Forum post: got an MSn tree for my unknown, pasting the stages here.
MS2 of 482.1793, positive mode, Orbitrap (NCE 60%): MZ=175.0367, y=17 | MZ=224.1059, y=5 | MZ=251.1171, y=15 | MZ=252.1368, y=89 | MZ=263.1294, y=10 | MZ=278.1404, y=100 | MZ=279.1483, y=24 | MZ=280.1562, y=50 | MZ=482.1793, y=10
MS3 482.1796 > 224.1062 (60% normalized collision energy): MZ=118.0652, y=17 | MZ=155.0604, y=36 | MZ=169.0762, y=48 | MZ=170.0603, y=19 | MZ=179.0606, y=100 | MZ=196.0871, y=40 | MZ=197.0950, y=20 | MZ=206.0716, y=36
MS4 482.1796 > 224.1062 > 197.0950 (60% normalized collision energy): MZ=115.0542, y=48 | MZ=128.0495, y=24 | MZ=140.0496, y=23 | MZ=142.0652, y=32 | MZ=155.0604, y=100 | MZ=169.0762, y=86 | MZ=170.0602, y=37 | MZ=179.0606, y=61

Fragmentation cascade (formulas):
C25H23F3N5O2+ -(C10H9F3N4O)-> C15H14NO+ -(CHN)-> C14H13O+
{"adduct": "[M+H]+", "formula": "C25H22F3N5O2", "smiles": "CCn1cc(-c2ccc3c(c2)CCN3C(=O)Cc2cccc(OC(F)(F)F)c2)c2c(N)ncnc21", "name": "RIPK1-IN-7"}
